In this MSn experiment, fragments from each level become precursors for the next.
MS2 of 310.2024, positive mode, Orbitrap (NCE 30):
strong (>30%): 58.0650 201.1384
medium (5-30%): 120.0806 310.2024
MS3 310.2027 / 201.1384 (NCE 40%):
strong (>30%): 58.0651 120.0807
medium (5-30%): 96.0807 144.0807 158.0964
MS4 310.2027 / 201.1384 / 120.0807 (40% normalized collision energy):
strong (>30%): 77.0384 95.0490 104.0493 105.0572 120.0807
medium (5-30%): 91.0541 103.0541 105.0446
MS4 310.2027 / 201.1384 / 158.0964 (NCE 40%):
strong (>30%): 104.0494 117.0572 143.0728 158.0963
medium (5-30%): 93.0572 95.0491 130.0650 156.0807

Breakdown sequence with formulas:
C18H24N5+, minus C5H7N3 gives C13H17N2+, minus C5H7N gives C8H10N+
C18H24N5+, minus C5H7N3 gives C13H17N2+, minus C2H5N gives C11H12N+
ADDUCT: [M+H]+
FORMULA: C18H23N5
SMILES: c1ccc(N2CC3CN(Cc4nnc5n4CCC5)CC3C2)cc1
